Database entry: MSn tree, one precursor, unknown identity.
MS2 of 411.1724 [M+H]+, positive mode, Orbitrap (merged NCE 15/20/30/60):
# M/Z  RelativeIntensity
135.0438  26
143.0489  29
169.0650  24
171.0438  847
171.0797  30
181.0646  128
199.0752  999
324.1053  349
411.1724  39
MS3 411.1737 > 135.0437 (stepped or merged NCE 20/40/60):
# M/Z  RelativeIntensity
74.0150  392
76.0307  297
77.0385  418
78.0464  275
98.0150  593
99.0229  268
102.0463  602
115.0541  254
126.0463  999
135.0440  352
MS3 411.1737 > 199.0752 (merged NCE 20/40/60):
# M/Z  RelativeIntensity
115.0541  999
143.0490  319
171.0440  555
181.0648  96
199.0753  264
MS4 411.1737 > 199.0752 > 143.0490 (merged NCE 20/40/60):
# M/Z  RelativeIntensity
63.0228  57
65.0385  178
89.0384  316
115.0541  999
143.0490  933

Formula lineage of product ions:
C23H27N2O3S+ -(C10H16N2OS)-> C13H11O2+ -(C3H4O)-> C10H7O+
Which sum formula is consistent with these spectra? C23H26N2O3S
Identify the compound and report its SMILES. CCOc1ccc2ccccc2c1C(=O)NCC(c1cccs1)N1CCOCC1
